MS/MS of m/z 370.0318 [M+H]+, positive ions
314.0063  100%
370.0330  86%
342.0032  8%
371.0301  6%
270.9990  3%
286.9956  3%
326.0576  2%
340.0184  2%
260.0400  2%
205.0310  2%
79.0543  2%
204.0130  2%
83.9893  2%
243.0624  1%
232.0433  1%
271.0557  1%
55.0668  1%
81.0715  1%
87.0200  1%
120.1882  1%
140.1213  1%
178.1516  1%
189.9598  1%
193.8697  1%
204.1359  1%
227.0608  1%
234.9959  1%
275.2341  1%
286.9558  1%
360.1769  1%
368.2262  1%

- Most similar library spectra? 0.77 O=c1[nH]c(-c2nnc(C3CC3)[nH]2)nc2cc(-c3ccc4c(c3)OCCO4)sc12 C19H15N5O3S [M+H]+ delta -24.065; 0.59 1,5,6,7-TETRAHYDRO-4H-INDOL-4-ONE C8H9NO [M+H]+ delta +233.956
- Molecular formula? C17H11N3O3S2
- Canonical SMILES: O=c1[nH]c(-c2cncs2)nc2cc(-c3ccc4c(c3)OCCO4)sc12
- Which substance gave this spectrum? 6-(2,3-dihydro-1,4-benzodioxin-6-yl)-2-(1,3-thiazol-5-yl)-3H,4H-thieno[3,2-d]pyrimidin-4-one
- MS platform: Bruker timsTOF Pro 2
- CE: 40 eV
- CCS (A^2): 190.6
